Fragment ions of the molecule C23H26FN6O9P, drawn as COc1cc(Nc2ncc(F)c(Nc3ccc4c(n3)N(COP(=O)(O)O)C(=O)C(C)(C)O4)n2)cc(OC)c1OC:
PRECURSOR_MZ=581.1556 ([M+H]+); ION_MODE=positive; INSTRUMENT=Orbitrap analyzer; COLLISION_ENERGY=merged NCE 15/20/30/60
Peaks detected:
240.0879	61
310.0935	78
347.0880	59
351.0795	49
364.0935	40
365.0810	106
405.1315	65
415.1147	49
433.1269	69
463.1722	49	C23H23N6O5+
483.1785	999	C23H24FN6O5+
